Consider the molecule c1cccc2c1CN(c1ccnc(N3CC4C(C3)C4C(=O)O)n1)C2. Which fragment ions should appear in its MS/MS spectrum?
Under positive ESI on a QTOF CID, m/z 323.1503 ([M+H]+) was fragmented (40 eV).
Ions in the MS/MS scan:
```
    323.1510|456 <C18H19N4O2+>
    279.1611|255 <C17H19N4+>
    277.1454|1000 <C17H17N4+>
    263.1300|194 <C16H15N4+>
    237.1141|647 <C14H13N4+>
    225.1143|215 <C13H13N4+>
    213.1143|533 <C12H13N4+>
    196.0872|200 <C12H10N3+>
```
